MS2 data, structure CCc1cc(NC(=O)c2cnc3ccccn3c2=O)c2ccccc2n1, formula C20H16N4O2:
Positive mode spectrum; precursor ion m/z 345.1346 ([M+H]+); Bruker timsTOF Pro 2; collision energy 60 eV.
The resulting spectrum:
mz,intensity
78.034,999
105.045,371
159.068,69
173.036,119
174.092,48
184.063,238
199.087,215
Collision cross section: 181.0
